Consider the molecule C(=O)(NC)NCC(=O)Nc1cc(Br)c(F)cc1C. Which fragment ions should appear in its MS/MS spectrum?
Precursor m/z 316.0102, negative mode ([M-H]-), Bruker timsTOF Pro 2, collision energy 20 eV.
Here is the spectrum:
ABUNDANT [> 30 %]: 258.9884
LESS ABUNDANT [5–30 %]: 113.0349
LOW ABUNDANCE [≤ 5 %]: 201.9671
